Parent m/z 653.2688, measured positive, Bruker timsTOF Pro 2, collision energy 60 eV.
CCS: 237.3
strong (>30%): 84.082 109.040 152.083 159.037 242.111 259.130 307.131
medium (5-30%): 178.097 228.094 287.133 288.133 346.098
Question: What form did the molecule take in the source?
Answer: [2M+H]+
Question: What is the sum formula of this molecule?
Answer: C13H16F2N6O2
Question: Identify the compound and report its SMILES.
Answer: Cc1cc(C(=O)N2CCCCC2c2nc(=O)[nH][nH]2)nn1C(F)F
